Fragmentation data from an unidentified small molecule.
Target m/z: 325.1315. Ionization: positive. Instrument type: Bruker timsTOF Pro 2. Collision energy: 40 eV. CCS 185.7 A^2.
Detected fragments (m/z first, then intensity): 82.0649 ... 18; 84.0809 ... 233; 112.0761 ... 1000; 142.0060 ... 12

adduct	[M+H]+
formula	C16H21ClN2O3
groups	amide; lactam; benzene ring; aryl chloride
name	N-[2-chloro-4-(propan-2-yloxy)phenyl]-1-methyl-6-oxopiperidine-2-carboxamide
smiles	O=C(Nc1ccc(OC(C)C)cc1Cl)C1CCCC(=O)N1C
